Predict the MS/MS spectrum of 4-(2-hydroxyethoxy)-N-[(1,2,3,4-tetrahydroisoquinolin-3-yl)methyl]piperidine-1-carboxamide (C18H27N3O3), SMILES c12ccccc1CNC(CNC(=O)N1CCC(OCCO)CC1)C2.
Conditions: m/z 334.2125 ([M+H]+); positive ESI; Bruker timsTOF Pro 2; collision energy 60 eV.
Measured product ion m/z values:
77.039;60 [C6H5+] 79.055;58 [C6H7+] 84.082;192 [C5H10N+] 85.040;662 [C3H5N2O+] 91.055;117 [C7H7+] 103.055;65 [C8H7+] 105.071;1000 [C8H9+] 115.055;112 [C9H7+] 117.070;537 [C9H9+] 128.062;129 [C10H8+] 129.070;309 [C10H9+] 130.068;81 [C9H8N+] 131.074;75 [C9H9N+] 143.074;138 [C10H9N+] 144.081;299 [C10H10N+] 146.097;175 [C10H12N+]
CCS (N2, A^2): 176.2
